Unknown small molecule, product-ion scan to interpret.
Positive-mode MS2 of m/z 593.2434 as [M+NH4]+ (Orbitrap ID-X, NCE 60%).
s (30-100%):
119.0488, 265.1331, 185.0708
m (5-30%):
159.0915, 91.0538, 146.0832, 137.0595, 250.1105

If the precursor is [M+NH4]+, then M = 593.2434 - 18.0338 = 575.2096 Da.
5 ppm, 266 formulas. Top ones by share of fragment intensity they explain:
C31H30F5NO4 +0.1 ppm, 100%
C39H29NO4 -0.1 ppm, 100%
C31H33N3O6S +1.0 ppm, 100%
Spectrum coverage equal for C31H33N3O6S and C39H29NO4. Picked C31H33N3O6S, +1.0 ppm, RDBE 17.
Product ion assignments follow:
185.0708 C11H9N2O+, loss of C20H28N2O5S
159.0915 C10H11N2+, loss of C21H26N2O6S
146.0832 C9H10N2+, loss of C22H27N2O6S
137.0595 C8H9O2+, loss of C23H28N4O4S
119.0488 C8H7O+, loss of C23H30N4O5S
91.0538 C7H7+, loss of C24H30N4O6S; benzyl/tropylium
What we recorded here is zafirlukast, with formula C31H33N3O6S and SMILES COc1cc(C(=O)NS(=O)(=O)c2ccccc2C)ccc1Cc1cn(C)c2ccc(NC(=O)OC3CCCC3)cc12.
Identify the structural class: Benzenesulfonamides
